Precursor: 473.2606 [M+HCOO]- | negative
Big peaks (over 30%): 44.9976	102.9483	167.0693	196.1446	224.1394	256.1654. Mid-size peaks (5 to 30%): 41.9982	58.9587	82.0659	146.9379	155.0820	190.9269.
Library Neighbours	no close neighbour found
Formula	C20H36N4O6
Fragments	256.1654 C12H22N3O3-; 224.1394 C11H18N3O2-; 196.1446 C10H18N3O-; 155.0820 C7H11N2O2-; 82.0659 C5H8N-; 44.9976 CHO2-; 41.9982 CNO-
Diagnostic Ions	41.9982 = cyanate
Smiles	CCC(C)C(NC(=O)N1CCN(C(=O)NC(C(=O)OC)C(C)CC)CC1)C(=O)OC
Instrument	Orbitrap ID-X, MSn scans merged into one pseudo-MS2
Collision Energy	stepped or merged NCE 15/20/40/60
